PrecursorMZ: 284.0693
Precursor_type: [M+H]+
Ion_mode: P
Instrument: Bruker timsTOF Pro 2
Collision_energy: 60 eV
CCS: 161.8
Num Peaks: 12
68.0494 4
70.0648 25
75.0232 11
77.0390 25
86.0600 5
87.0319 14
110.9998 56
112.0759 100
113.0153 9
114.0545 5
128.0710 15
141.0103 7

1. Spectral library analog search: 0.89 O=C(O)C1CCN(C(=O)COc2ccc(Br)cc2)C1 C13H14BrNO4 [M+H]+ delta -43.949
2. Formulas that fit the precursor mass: C9H15FNO6P (-0.3 ppm), C13H14ClNO4 (+3.1 ppm), C11H10F5NO2 (-4.0 ppm), C11H11ClFN5O (-5.6 ppm), C9H12F3N3O2S (+6.3 ppm); 40 CHNOPSFCl formulas within 10 ppm
3. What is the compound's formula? C13H14ClNO4
4. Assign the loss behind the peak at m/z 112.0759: C7H5ClO3
5. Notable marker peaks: 77.0390 = phenyl, 70.0648 = pyrrolinium (proline/pyrrolidine immonium)
6. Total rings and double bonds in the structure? 7
7. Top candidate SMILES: O=C(O)C1CCN(C(=O)COc2ccccc2Cl)C1
